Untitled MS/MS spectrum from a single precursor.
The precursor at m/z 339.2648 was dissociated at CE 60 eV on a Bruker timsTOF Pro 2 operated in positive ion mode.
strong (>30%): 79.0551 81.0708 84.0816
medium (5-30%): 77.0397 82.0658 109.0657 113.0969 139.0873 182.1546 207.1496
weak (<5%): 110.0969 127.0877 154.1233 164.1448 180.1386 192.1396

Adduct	[M+H]+
Neutral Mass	338.2569
Precursor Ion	C19H35N2O3+
Fragments	84.0816 C5H10N+, 81.0708 C6H9+, 79.0551 C6H7+
Diagnostic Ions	84.0816 = tetrahydropyridinium (piperidine type)
Formula	C19H34N2O3
Rdbe	4
Groups	amide, alcohol, methoxy, tertiary amine, piperidine
Smiles	COC1(C(=O)NC2CCN(C3CCCCC3O)CC2)CCCCC1
